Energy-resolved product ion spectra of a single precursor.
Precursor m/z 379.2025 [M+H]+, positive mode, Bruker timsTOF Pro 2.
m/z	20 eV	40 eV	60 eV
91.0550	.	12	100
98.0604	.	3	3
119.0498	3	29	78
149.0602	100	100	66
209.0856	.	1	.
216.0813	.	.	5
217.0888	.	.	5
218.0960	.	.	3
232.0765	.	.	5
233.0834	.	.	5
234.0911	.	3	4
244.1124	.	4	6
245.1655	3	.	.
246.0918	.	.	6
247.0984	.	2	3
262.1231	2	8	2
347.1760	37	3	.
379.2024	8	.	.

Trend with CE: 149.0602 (C9H9O2+) dominant early, 91.0550 (C7H7+) dominant late.
Assign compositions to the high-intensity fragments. 347.1760 C22H23N2O2+; 149.0602 C9H9O2+; 119.0498 C8H7O+; 91.0550 C7H7+
Which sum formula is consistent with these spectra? C23H26N2O3
Structure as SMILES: C1(CCN2CCCC2=O)CN(C(=O)c2ccccc2COC)c2ccccc21
Record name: 1-(2-{1-[2-(methoxymethyl)benzoyl]-2,3-dihydro-1H-indol-3-yl}ethyl)pyrrolidin-2-one
